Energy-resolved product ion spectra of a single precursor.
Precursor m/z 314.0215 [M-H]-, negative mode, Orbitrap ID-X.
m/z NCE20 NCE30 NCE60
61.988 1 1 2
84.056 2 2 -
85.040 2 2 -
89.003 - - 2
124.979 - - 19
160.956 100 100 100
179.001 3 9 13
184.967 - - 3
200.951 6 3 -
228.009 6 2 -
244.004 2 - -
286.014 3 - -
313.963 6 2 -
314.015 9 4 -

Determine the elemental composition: C11H11Cl2N5O2. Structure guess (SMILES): CCn1nnc(NC(=O)COc2ccc(Cl)cc2Cl)n1. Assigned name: 2-(2,4-dichlorophenoxy)-N-(2-ethyl-2H-tetrazol-5-yl)acetamide.
